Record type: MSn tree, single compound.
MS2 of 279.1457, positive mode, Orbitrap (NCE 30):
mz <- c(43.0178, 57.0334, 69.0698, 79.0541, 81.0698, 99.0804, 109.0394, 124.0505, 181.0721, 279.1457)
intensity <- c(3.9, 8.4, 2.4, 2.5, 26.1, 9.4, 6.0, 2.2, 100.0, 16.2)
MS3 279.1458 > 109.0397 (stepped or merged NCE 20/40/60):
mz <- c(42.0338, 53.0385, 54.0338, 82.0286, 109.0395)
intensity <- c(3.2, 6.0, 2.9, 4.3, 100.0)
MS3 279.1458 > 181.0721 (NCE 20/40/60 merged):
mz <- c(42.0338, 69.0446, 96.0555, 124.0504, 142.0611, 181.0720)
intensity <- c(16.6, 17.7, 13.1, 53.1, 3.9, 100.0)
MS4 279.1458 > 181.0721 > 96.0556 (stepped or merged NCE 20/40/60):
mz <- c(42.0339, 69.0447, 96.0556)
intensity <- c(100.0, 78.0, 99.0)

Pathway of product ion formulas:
C13H19N4O3+ -(C6H10O)-> C7H9N4O2+
- What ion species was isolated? [M+H]+
- Give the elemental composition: C13H18N4O3
- Inferred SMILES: Cn1c(=O)c2c(ncn2CC2CCCOC2)n(C)c1=O
- What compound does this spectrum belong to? 1,3-Dimethyl-7-(oxan-3-ylmethyl)purine-2,6-dione
